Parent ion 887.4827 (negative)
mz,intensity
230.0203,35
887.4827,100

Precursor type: [M-H]-. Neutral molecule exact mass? 888.4916. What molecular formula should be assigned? C38H68N10O14. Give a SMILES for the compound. CC(=O)NC(CC(C)C)C(=O)NC(CCCCN)C(=O)NC(CCCCN)C(=O)NC(C(=O)NC(CCC(=O)O)C(=O)NC(C(=O)NC(CCC(N)=O)C(=O)O)C(C)O)C(C)O. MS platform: Orbitrap ID-X. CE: NCE 20.
